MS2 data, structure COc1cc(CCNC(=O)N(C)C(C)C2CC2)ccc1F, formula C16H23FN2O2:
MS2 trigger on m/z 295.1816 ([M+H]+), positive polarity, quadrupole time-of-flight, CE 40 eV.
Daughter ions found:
69.071, 52 <C5H9+>;
71.074, 53 <C4H9N+>;
77.040, 29;
100.113, 438 <C6H14N+>;
103.055, 136;
105.071, 35;
109.046, 43 <C7H6F+>;
121.045, 52 <C8H6F+>;
123.061, 39 <C8H8F+>;
133.065, 31;
138.048, 325 <C8H7FO+>;
153.072, 999 <C9H10FO+>
CCS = 167.9
